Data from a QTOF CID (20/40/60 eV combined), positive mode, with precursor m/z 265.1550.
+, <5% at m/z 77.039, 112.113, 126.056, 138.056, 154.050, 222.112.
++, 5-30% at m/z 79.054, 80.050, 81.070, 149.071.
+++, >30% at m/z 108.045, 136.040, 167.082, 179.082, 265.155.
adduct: [M+H]+
formula: C14H20N2O3
smiles: Cc1cc(O)nc(C(=O)N(C)CCC2CCCO2)c1
